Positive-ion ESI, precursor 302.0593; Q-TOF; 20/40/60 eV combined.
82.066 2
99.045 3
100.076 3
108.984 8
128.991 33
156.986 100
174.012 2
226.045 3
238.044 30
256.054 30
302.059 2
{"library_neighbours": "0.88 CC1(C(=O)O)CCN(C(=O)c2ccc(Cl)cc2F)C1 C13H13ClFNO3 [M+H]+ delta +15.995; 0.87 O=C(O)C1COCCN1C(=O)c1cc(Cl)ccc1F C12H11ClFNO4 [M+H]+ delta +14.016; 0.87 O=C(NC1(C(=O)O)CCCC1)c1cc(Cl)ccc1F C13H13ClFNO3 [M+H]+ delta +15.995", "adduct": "[M+H]+", "formula": "C13H13ClFNO4", "fragments": "238.044 C12H10ClFNO+, 156.986 C7H3ClFO+, 128.991 C6H3ClF+", "smiles": "c1c(Cl)ccc(F)c1C(=O)NC1(C(=O)O)CCOCC1", "name": "4-(5-chloro-2-fluorobenzamido)oxane-4-carboxylic acid"}
